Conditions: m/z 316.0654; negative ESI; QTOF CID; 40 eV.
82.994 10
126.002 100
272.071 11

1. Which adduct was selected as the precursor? [M-H]-
2. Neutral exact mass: 317.0722
3. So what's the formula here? C16H15NO4S
4. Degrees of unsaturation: 10
5. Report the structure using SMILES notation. O=C(O)c1ccc(C(=O)NCC2CCOc3ccccc32)s1
